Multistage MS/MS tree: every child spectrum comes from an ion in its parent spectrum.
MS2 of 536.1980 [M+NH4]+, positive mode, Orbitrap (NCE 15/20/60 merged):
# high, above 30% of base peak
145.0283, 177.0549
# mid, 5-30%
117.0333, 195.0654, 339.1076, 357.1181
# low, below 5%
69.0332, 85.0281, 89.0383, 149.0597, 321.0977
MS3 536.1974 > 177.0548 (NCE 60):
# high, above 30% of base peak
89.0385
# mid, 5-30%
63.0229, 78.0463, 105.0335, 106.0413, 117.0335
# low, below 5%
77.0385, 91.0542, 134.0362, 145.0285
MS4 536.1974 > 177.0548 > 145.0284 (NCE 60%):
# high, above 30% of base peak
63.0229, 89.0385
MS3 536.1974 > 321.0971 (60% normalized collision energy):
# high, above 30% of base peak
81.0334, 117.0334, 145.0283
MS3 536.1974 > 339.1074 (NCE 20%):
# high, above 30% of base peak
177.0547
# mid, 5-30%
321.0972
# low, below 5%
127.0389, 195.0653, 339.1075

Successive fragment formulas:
C22H34NO14+ -(C12H25NO11)-> C10H9O3+ -(CH4O)-> C9H5O2+
C22H34NO14+ -(C6H17NO7)-> C16H17O7+
C22H34NO14+ -(C6H15NO6)-> C16H19O8+
FORMULA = C22H30O14
CLASS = Hydroxycinnamic acids and derivatives
SMILES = COc1cc(C=CC(=O)OCC2OC(OC3(CO)OC(CO)C(O)C3O)C(O)C(O)C2O)ccc1O
NAME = Arillatose B
REPORTED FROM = Beta vulgaris
